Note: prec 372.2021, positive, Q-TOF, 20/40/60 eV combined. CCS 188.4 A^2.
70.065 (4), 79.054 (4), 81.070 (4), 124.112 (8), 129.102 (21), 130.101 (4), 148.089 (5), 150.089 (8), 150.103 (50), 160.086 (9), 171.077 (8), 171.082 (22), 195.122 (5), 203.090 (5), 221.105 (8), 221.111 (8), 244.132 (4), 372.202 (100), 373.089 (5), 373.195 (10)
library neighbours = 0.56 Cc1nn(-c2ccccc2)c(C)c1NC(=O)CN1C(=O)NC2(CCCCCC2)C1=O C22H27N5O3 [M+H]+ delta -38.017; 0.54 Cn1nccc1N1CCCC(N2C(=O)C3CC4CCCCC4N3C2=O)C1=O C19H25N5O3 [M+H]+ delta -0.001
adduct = [M+H]+
formula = C19H25N5O3
precursor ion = C19H26N5O3+
diagnostic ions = 70.065 = pyrrolinium (proline/pyrrolidine immonium)
groups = lactam; imide; urea; pyrrolidine; pyrazole
smiles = Cn1cc(N2CCCC(N3C(=O)C4CC5CCCCC5N4C3=O)C2=O)cn1
name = 2-[1-(1-methyl-1H-pyrazol-4-yl)-2-oxopiperidin-3-yl]-decahydro-1H-imidazo[1,5-a]indole-1,3-dione
